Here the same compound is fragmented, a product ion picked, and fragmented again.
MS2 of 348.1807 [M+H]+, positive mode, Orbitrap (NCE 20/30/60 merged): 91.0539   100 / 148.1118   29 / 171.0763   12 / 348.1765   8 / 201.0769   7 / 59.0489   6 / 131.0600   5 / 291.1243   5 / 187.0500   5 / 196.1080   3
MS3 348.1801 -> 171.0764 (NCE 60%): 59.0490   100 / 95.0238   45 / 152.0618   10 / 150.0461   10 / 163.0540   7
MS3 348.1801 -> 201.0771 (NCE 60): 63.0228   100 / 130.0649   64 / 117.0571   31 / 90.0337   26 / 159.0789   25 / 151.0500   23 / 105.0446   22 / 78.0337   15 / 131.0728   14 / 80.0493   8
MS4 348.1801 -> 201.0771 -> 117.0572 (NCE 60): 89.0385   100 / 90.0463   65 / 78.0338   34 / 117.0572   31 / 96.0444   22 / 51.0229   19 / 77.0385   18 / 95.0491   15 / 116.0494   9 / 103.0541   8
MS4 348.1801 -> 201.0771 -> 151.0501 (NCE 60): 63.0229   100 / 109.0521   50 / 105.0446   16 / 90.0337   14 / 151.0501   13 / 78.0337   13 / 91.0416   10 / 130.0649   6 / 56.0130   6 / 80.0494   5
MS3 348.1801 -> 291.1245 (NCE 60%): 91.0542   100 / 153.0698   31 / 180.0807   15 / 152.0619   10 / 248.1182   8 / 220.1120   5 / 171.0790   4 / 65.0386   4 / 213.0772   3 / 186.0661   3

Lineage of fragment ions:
C20H22N5O+ -(C10H13N)-> C10H9N4O+ -(C2H2N3O)-> C8H7N+
C20H22N5O+ -(C3H7N)-> C17H15N4O+
So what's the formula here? C20H21N5O. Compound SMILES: O=C(NCc1ccnc(-n2cccn2)c1)N(Cc1ccccc1)C1CC1.
